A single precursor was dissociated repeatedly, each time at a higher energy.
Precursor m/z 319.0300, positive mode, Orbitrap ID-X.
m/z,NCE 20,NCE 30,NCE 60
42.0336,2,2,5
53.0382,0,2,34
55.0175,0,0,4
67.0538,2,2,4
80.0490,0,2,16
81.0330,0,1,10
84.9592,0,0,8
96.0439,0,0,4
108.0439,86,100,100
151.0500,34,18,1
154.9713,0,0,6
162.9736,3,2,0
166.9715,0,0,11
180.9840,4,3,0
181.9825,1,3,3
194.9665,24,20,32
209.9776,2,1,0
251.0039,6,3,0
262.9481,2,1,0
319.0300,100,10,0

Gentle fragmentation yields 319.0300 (C15H12ClN2O2S+) as the main ion, while stronger fragmentation makes 108.0439 (C6H6NO+) the main ion.
Q: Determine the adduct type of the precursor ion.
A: [M+H]+
Q: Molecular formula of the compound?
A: C15H11ClN2O2S
Q: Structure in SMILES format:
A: c1cccc2sc(C(=O)NN=C(C)c3ccco3)c(Cl)c12
